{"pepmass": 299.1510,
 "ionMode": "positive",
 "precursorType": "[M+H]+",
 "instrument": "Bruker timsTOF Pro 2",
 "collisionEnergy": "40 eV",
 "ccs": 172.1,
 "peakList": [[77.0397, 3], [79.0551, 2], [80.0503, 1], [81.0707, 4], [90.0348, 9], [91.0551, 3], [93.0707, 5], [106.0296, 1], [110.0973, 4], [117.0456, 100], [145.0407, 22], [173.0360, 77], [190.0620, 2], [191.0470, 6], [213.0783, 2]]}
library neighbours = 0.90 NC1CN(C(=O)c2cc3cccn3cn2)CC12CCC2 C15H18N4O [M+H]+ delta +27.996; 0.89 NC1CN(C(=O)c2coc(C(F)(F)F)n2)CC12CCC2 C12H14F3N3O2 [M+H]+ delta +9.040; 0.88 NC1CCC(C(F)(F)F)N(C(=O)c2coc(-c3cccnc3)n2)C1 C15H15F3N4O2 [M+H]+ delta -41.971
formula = C16H18N4O2
fragments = 173.0360 C9H5N2O2+; 145.0407 C8H5N2O+; 117.0456 C7H5N2+
smiles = NC1CN(C(=O)c2coc(-c3cccnc3)n2)CC12CCC2
name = 6-[2-(pyridin-3-yl)-1,3-oxazole-4-carbonyl]-6-azaspiro[3.4]octan-8-amine
